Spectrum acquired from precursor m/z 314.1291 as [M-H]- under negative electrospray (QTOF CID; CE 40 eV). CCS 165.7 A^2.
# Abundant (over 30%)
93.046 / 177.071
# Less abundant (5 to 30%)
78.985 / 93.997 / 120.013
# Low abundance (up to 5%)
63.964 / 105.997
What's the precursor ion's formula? C12H20N5O3S-
For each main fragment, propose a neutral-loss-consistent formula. 177.071 C6H13N2O2S-; 120.013 C3H6NO2S-; 93.046 C5H5N2-
What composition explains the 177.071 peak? C6H13N2O2S-
Q: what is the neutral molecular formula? C12H21N5O3S
Structure, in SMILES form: CC(NC(=O)N1CCCN(S(C)(=O)=O)CC1)c1cn[nH]c1
Assigned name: 4-methanesulfonyl-N-[1-(1H-pyrazol-4-yl)ethyl]-1,4-diazepane-1-carboxamide
